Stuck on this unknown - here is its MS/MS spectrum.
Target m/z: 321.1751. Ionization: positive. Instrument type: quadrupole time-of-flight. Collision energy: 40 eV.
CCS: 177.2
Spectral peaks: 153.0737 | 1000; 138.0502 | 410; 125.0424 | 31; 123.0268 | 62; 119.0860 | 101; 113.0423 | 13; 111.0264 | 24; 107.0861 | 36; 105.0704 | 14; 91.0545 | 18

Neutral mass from [M+H]+: 321.1751 - 1.0073 = 320.1678 Da.
Accurate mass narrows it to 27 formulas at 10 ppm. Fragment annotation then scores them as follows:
C13H25FN4O2S -1.3 ppm, 100%
C16H24N4OS +2.3 ppm, 100%
C14H29N2O2PS -2.8 ppm, 100%
C9H21FN10S +7.1 ppm, 100%
The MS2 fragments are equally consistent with C16H24N4OS and with C9H21FN10S; C16H24N4OS is the formula (+2.3 ppm, RDBE 7).
Peak-by-peak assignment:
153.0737 C9H13S+, loss of C7H12N4O
138.0502 C8H10S+, loss of C8H15N4O
125.0424 C7H9S+, loss of C9H16N4O
123.0268 C7H7S+, loss of C9H18N4O
Q: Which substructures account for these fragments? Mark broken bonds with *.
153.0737 *Cc1ccc(C(C)(C)C)s1
138.0502 *c1ccc(C(C)(C)C)s1
Spectrum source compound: Cn1cnnc1C1CN(Cc2ccc(C(C)(C)C)s2)CCO1, C16H24N4OS.
